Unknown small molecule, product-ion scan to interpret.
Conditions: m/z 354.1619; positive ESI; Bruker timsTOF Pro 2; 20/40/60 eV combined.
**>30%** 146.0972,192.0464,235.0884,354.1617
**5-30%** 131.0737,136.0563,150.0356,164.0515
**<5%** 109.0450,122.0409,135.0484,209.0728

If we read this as [M+H]+, the neutral should be 354.1619 - 1.0073 = 353.1546 Da.
Elemental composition C20H20FN3O2 (+1.9 ppm, RDBE 12), picked from 55 formulas within 10 ppm.
What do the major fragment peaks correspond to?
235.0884 C12H12FN2O2+, loss of C8H9N
192.0464 C10H7FNO2+, loss of C10H14N2
164.0515 C9H7FNO+, loss of C11H14N2O
150.0356 C8H5FNO+, loss of C12H16N2O
136.0563 C8H7FN+, loss of C12H14N2O2
122.0409 C7H5FN+, loss of C13H16N2O2
Cleavage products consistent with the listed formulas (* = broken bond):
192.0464 *C(=O)c1cc2c(cc1F)NC(=O)CC2
164.0515 *c1cc2c(cc1F)NC(=O)CC2
Confirmed: CN1CCN(C(=O)c2cc3c(cc2F)NC(=O)CC3)Cc2ccccc21 (C20H20FN3O2).
